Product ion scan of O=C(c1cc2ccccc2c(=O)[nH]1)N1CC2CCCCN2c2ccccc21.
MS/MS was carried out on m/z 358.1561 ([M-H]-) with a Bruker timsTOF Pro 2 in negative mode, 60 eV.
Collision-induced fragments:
ABUNDANT [> 30 %] at m/z 144.0463.
LESS ABUNDANT [5–30 %] at m/z 116.0509 / 115.0430.
LOW ABUNDANCE [≤ 5 %] at m/z 117.0463.
Collision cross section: 189.2
